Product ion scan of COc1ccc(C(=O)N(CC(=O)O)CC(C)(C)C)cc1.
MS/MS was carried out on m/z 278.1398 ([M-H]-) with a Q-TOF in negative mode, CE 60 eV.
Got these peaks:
92.026:834[C6H4O-] 106.042:113[C7H6O-] 116.026:137[C8H4O-] 117.034:111[C8H5O-] 118.029:591[C7H4NO-] 119.050:118[C8H7O-] 121.029:254[C7H5O2-] 133.053:123[C8H7NO-] 144.044:147[C9H6NO-] 146.024:999[C8H4NO2-] 148.041:298[C8H6NO2-] 160.040:517[C9H6NO2-]
CCS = 172.7
